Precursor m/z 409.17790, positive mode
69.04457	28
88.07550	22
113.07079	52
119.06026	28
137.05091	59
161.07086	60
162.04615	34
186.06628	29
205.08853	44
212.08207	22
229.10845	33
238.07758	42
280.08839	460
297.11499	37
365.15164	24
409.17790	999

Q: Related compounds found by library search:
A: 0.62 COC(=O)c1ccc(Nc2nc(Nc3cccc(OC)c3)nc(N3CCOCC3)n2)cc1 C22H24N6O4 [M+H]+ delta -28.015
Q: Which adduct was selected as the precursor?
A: [M+H]+
Q: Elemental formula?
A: C21H21FN6O2
Q: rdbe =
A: 14
Q: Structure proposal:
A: CC(=O)c1cccc(Nc2nc(Nc3cccc(F)c3)nc(N3CCOCC3)n2)c1
Q: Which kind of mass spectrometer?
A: Orbitrap ID-X
Q: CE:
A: stepped or merged NCE 15/20/60
